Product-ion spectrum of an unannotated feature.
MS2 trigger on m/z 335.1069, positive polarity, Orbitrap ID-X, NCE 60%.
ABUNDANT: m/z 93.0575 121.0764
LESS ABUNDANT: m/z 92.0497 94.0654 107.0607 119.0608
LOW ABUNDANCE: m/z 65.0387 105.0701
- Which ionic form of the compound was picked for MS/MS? [M+H]+
- what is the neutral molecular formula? C16H18N2O4S
- Please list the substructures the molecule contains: carboxylic acid; sulfonamide; benzene ring; pyridine
- Structure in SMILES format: CCc1ccccc1S(=O)(=O)N(CC(=O)O)Cc1cccnc1
